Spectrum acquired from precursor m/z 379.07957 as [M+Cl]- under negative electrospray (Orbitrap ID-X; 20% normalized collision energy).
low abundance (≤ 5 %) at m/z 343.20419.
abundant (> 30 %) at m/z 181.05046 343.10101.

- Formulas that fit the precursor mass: C15H20O9 (-1.6 ppm), C9H19ClF2N8S (-2.4 ppm), C13H26Cl2N2O2S (+2.8 ppm); 42 CHNOPSFCl formulas within 5 ppm
- Assigned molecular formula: C15H20O9
- The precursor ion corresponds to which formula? C15H20ClO9-
- Which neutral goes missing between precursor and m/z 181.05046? C6H11ClO5
- Groups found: carboxylic acid, phenol, alcohol, glycoside, benzene ring
- Which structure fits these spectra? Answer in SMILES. C(O)C1OC(Oc2c(O)cccc2CCC(=O)O)C(O)C(O)C1O
